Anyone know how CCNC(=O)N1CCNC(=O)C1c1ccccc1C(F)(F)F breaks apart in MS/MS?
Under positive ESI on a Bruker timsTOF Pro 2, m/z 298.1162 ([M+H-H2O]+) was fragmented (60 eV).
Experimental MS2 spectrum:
(95.030 4);(125.020 2) C7H3F2+;(145.027 100) C7H4F3+;(173.022 19);(173.033 2)
Collision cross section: 173.2
